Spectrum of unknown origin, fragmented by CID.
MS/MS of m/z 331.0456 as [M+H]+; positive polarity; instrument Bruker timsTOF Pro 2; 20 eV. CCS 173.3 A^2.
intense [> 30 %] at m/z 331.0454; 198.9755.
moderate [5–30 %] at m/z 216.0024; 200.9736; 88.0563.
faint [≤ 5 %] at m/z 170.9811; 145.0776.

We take [M+H]+, so the intact neutral weighs 331.0456 - 1.0073 = 330.0383 Da.
Elemental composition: C13H16BrFN2O2, +1.2 ppm, RDBE 6.
What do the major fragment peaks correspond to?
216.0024 C8H11BrNO+, loss of C5H6FNO
198.9755 C8H8BrO+, loss of C5H9FN2O
88.0563 C4H7FN+, loss of C9H10BrNO2
Substructures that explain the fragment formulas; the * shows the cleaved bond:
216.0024 *NCc1cc(Br)ccc1OC
198.9755 *Cc1cc(Br)ccc1OC
88.0563 *C1CC(F)CN1
Note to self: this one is COc1ccc(Br)cc1CNC(=O)C1CC(F)CN1, C13H16BrFN2O2.
